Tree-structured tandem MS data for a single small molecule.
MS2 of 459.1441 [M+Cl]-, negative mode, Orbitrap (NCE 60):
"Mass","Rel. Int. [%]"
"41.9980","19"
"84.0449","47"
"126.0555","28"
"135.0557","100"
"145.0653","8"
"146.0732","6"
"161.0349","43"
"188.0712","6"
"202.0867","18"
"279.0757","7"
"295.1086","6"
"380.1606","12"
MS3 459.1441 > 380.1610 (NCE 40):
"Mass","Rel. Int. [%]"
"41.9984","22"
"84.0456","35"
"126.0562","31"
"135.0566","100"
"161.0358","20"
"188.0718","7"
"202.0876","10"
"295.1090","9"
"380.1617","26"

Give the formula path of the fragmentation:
C22H24ClN4O5- -(CH2ClNO)-> C21H22N3O4-
- What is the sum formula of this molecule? C22H24N4O5
- Resolved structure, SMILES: COc1ccc(C2C(C(=O)Nc3cccc(C(=O)NC(N)=O)c3)CCC(=O)N2C)cc1
